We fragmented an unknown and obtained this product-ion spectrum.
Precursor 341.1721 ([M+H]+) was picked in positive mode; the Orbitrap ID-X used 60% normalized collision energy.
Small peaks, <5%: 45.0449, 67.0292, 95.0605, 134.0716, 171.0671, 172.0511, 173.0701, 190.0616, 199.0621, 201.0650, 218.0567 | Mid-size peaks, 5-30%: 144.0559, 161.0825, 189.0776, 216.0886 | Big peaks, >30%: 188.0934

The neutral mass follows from [M+H]+ as 341.1721 - 1.0073 = 340.1648 Da.
Entry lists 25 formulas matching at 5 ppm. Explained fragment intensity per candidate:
C17H20N6O2 +0.1 ppm, 99%
C9H22ClFN10O -0.7 ppm, 28%
C12H21ClN10 +2.7 ppm, 96%
C14H21FN6O3 -3.2 ppm, 95%
C15H25N4O3P -4.7 ppm, 44%
Flag: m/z 190.0616 has no C12H21ClN10-derived formula; C17H20N6O2 gives C9H8N3O2+.
The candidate C17H20N6O2 wins on explained fragment intensity; error +0.1 ppm, RDBE 11.
Going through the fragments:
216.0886 C10H10N5O+, loss of C7H11NO
199.0621 C10H7N4O+, loss of C7H14N2O
188.0934 C9H10N5+, loss of C8H11NO2
171.0671 C9H7N4+, loss of C8H14N2O2
144.0559 C8H6N3+, loss of C9H15N3O2
Cleaved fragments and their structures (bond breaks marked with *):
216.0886 *c1c(C)cc(Nc2cc(N)ncn2)c(=O)n1*
Our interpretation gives Tomivosertib (C17H20N6O2): Cc1cc(Nc2cc(N)ncn2)c(=O)n2c1C(=O)NC21CCCCC1
